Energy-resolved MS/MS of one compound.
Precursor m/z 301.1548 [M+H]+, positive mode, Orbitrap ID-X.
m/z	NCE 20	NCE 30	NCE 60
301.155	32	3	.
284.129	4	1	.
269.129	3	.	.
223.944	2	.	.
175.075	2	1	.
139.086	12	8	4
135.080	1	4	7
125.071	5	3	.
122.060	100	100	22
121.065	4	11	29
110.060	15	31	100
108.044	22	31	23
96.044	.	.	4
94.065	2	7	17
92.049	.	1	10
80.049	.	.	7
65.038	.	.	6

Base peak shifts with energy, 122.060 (C7H8NO+) first, then 110.060 (C6H8NO+) at the top of the ramp.
Fragment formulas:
139.086 C7H11N2O+; 122.060 C7H8NO+; 121.065 C8H9O+; 110.060 C6H8NO+; 108.044 C6H6NO+; 94.065 C6H8N+
Assigned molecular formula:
C17H20N2O3
What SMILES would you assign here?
COc1ccc(CCC(=O)NCc2cccnc2OC)cc1
